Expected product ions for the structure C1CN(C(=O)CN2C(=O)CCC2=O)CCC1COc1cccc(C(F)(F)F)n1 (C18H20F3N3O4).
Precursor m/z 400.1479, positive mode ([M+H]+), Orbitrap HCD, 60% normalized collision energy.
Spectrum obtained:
44.0493=2 [C2H6N+]
81.0694=7 [C6H9+]
84.0439=16 [C4H6NO+]
98.0959=100 [C6H12N+]
112.0388=22 [C5H6NO2+]
164.0314=2 [C6H5F3NO+]
